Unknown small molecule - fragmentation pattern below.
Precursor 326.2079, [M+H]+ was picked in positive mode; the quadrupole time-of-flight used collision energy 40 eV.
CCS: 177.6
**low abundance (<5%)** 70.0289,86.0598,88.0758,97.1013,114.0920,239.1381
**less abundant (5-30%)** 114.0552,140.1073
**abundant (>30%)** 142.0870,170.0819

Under [M+H]+, neutral M equals 326.2079 - 1.0073 = 325.2006 Da.
Mass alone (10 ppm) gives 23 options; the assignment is C16H27N3O4, error +1.4 ppm, RDBE 5.
Fragment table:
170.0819 C8H12NO3+, loss of C8H16N2O
142.0870 C7H12NO2+, loss of C9H16N2O2
140.1073 C8H14NO+, loss of C8H14N2O3
114.0552 C5H8NO2+, loss of C11H20N2O2
97.1013 C7H13+, loss of C9H15N3O4
88.0758 C4H10NO+, loss of C12H18N2O3
Pieces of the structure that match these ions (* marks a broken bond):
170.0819 *C(=O)CCC(=O)N1CCOCC1
142.0870 *CCC(=O)N1CCOCC1
140.1073 *C1C(=O)NCC1(CC)CC
114.0552 *C(=O)N1CCOCC1
Result: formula C16H27N3O4, SMILES CCC1(CC)CNC(=O)C1NC(=O)CCC(=O)N1CCOCC1
A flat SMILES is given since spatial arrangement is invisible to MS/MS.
